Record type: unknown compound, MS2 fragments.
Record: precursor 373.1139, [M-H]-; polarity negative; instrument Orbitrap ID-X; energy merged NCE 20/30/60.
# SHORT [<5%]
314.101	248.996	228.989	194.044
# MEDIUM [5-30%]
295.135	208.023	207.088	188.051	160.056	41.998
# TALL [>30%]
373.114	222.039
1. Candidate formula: C18H19FN4O2S
2. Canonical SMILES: CCc1nn(C)cc1NC(=O)Cn1c(-c2ccc(F)cc2)c(C)sc1=O
